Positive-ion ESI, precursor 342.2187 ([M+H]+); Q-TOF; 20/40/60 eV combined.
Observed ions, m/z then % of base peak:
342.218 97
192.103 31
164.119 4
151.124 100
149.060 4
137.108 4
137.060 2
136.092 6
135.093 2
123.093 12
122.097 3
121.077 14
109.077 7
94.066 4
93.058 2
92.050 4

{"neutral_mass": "341.2103", "precursor_ion": "C20H28N3O2+", "fragments": "192.103 C11H14NO2+; 151.124 C9H15N2+; 149.060 C9H9O2+; 137.108 C8H13N2+; 123.093 C7H11N2+; 121.077 C7H9N2+; 109.077 C6H9N2+; 92.050 C6H6N+", "formula": "C20H27N3O2", "rdbe": "9", "smiles": "CCC(NCc1ccc(N(C)CC)nc1)c1ccc2c(c1)OCCO2"}
